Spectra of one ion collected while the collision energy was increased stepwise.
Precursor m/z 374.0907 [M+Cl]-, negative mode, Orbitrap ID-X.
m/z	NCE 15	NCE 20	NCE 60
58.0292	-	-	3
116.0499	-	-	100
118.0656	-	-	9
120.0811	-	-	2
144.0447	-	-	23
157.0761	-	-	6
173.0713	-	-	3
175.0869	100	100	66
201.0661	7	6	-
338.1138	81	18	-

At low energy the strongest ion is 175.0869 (C10H11N2O-), but at high energy 116.0499 (C8H6N-) outgrows it.
1. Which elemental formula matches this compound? C18H17N3O4
2. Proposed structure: CNC(=O)C1Cc2ccccc2N1C(=O)Nc1ccc2c(c1)OCO2
